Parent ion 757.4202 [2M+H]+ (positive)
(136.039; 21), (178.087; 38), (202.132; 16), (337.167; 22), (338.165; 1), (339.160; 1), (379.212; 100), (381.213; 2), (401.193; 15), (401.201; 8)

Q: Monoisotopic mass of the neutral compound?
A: 378.2056
Q: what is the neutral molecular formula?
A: C22H26N4O2
Q: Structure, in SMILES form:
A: c1(C)ccc(C(=O)N2CCC(c3c[nH]c4ncccc34)CC2)c(OCCC)n1
Q: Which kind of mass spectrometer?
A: Bruker timsTOF Pro 2
Q: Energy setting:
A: 20/40/60 eV combined
Q: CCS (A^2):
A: 287.1
